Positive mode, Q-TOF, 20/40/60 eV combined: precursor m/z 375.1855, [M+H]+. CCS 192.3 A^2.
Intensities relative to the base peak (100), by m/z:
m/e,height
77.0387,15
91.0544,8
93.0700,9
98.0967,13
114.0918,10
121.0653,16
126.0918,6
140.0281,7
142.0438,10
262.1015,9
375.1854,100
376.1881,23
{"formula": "C19H26N4O2S", "smiles": "CCn1c(CN2CCCCCC2=O)nnc1SCCOc1ccccc1"}
